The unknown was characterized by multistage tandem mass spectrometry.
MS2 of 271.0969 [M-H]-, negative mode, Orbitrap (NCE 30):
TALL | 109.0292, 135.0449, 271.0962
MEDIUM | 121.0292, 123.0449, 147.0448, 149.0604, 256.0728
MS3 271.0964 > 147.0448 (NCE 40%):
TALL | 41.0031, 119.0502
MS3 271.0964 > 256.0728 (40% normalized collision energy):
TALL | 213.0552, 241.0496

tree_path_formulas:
C16H15O4- -(C7H8O2)-> C9H7O2-
C16H15O4- -(CH3)-> C15H12O4-
{"formula": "C16H16O4", "smiles": "COc1ccc(C2COc3cc(O)ccc3C2)c(O)c1", "name": "(-)-Vestitol", "main_family": "Fabaceae"}
